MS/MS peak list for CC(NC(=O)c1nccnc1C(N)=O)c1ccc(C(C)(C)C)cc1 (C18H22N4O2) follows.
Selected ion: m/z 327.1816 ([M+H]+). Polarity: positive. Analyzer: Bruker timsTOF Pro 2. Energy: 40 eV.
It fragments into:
**Dominant** 161.133, 150.031, 146.110
**Intermediate** 131.087
**Minor** 133.102, 122.036, 119.087, 105.071, 79.030
CCS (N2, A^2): 187.5
